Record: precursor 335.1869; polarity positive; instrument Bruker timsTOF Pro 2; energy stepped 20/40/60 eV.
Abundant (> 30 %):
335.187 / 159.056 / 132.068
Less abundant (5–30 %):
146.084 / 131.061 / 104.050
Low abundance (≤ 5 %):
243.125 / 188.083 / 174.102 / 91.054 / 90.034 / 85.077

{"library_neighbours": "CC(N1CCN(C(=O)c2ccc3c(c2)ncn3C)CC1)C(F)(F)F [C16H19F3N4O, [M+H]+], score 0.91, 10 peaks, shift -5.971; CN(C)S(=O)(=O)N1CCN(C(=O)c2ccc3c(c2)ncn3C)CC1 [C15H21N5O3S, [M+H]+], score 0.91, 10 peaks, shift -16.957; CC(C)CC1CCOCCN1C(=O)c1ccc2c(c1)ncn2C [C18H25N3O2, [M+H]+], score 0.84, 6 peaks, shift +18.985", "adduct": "[M+H]+", "candidate_formulas": "C20H22N4O (+0.8 ppm), C19H26O5 (+4.8 ppm), C14H27ClN4O3 (+7.3 ppm), C20H27FOS (+8.9 ppm); 33 CHNOPSFCl formulas within 10 ppm", "formula": "C20H22N4O", "precursor_ion": "C20H23N4O+", "fragments": "243.125 C13H15N4O+, 159.056 C9H7N2O+, 146.084 C9H10N2+, 132.068 C8H8N2+, 131.061 C8H7N2+, 104.050 C7H6N+, 85.077 C4H9N2+", "neutral_losses": "C7H8 (toluene) to 243.125", "name": "5-(4-benzylpiperazine-1-carbonyl)-2-methyl-1H-1,3-benzodiazole", "smiles": "Cc1nc2cc(C(=O)N3CCN(Cc4ccccc4)CC3)ccc2[nH]1"}
